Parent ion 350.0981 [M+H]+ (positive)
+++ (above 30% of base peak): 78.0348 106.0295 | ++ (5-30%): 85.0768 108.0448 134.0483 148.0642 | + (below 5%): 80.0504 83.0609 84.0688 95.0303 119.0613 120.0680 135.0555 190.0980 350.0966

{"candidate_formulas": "C10H15F4N3O6 (+3.2 ppm), C16H16FN3O3S (+3.4 ppm), C8H12F5N7O3 (-3.9 ppm), C13H20FN3O3S2 (-6.3 ppm); 97 CHNOPSFCl formulas within 10 ppm", "formula": "C16H16FN3O3S", "smiles": "O=C(c1cccnc1)N1CCN(S(=O)(=O)c2ccc(F)cc2)CC1", "instrument": "Bruker timsTOF Pro 2", "collision_energy": "40 eV", "ccs": "177.7"}
